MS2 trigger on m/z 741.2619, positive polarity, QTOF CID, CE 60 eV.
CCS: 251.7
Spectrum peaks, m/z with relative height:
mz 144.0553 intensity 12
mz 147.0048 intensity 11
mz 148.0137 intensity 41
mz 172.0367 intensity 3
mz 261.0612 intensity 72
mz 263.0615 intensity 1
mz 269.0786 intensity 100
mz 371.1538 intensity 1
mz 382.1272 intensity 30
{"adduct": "[2M+Na]+", "neutral_mass": "359.1369", "formula": "C19H21NO6", "fragments": "382.1272 C19H21NNaO6+; 147.0048 C6H4NaO3+; 144.0553 C8H9NaO+", "groups": "carboxylic acid; amide; benzene ring; morpholine; furan", "smiles": "Cc1ccc(OCc2ccc(C(=O)N3CCOCC3C(=O)O)o2)c(C)c1"}
